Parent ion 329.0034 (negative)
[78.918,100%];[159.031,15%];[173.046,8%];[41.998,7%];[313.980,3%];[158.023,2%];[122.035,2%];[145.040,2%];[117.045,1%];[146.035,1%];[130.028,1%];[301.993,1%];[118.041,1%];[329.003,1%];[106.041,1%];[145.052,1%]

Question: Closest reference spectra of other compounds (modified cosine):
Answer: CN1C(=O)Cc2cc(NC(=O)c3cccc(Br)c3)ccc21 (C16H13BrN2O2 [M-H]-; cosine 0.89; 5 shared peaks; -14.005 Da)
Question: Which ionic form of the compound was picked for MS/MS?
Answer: [M-H]-
Question: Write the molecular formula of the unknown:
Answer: C14H11BrN4O
Question: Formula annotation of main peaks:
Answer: 173.046 C8H5N4O-, 159.031 C7H3N4O-, 78.918 Br-, 41.998 CNO-
Question: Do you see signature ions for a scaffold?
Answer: 78.918 = bromide; 41.998 = cyanate
Question: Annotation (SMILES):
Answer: Cc1cc2ncc(NC(=O)c3cccc(Br)c3)cn2n1
Question: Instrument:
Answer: Orbitrap ID-X
Question: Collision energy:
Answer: NCE 60%
